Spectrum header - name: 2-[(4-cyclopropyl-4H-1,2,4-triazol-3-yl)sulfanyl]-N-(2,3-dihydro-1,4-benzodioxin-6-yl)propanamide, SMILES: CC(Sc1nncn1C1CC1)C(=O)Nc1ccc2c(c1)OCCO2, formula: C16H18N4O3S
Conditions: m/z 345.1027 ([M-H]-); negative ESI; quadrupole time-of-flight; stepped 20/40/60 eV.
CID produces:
98.9903 61
108.0572 14
140.0289 100
229.0735 5
257.1052 13
345.1028 20
CCS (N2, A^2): 181.8
